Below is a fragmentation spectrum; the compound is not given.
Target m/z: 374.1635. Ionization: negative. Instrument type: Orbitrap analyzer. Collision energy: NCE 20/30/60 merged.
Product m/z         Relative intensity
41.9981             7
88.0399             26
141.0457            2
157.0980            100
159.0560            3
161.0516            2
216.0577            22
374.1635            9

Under [M-H]-, neutral M equals 374.1635 + 1.0073 = 375.1708 Da.
Elemental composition C18H22FN5O3 (+0.3 ppm, RDBE 10), picked from 36 formulas within 5 ppm.
Diagnostic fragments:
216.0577 C11H7FN3O-, loss of C7H14N2O2
157.0980 C7H13N2O2-, loss of C11H8FN3O
88.0399 C3H6NO2-, loss of C15H15FN4O
41.9981 CNO-, loss of C17H21FN4O2; cyanate
Structural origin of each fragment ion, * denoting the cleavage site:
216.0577 *C(=O)NCc1ccc(-n2ccnc2)c(F)c1
157.0980 *N1CCN(C(=O)COC)CC1
88.0399 *N(*)C(=O)COC
Formula C18H22FN5O3 - structure c1cncn1-c1ccc(CNC(=O)N2CCN(C(=O)COC)CC2)cc1F.
